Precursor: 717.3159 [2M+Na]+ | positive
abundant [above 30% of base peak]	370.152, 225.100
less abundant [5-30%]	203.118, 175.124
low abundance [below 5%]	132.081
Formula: C21H21N3O2
Fragments: 370.152 C21H21N3NaO2+; 225.100 C12H14N2NaO+; 203.118 C12H15N2O+; 175.124 C11H15N2+
Rdbe: 13
Smiles: Cc1ccccc1C1C(=O)NCCN1Cc1cc(-c2ccccc2)on1
Instrument: Bruker timsTOF Pro 2
Collision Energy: 40 eV
Ccs: 273.9
